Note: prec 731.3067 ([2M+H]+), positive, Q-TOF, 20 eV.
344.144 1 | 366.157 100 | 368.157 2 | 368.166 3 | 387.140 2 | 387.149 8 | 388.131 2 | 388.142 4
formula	C19H19N5O3
